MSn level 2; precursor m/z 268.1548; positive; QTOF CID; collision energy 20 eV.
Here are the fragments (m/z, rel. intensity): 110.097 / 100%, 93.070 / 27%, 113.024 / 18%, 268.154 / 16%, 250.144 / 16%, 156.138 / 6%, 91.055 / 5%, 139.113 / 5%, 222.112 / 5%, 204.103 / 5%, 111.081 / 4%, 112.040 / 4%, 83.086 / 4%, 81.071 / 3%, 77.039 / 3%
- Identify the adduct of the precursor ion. [M+H]+
- Provide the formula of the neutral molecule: C14H21NO4
- Chemical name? 2-({3-ethoxyspiro[3.3]heptan-1-yl}carbamoyl)cyclopropane-1-carboxylic acid
- Can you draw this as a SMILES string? CCOC1CC(NC(=O)C2CC2C(=O)O)C12CCC2
